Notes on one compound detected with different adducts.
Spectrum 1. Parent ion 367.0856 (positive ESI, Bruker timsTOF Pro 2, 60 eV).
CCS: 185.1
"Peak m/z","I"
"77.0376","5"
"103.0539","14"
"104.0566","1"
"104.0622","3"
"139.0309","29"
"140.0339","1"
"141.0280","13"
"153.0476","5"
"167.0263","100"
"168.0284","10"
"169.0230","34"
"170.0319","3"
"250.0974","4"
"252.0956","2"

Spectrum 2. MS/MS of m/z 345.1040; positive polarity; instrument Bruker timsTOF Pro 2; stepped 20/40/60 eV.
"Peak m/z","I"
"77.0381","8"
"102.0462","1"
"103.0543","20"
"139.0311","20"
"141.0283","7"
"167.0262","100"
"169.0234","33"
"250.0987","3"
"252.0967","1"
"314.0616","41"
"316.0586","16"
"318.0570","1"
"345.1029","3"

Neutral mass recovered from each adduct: 344.0964 from 367.0856 as [M+Na]+, 344.0967 from 345.1040 as [M+H]+.
Composition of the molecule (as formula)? C15H21ClN2O3S. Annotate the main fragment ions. from the [M+Na]+ precursor, 167.0263 C9H8ClO+, 139.0309 C8H8Cl+, 104.0622 C8H8+, 103.0539 C8H7+, 77.0376 C6H5+. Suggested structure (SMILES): CNS(=O)(=O)CC1CCCN1C(=O)c1cc(C)c(C)cc1Cl.
